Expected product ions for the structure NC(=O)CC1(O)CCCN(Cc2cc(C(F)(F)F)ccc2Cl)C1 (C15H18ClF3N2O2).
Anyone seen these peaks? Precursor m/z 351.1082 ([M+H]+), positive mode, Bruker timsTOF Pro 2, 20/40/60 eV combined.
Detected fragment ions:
**HIGH (> 30 %)** 351.109 [C15H19ClF3N2O2+]; 288.077 [C14H14ClF3N+]; 193.003 [C8H5ClF3+]
**MID (5–30 %)** 333.098 [C15H17ClF3N2O+]; 143.006
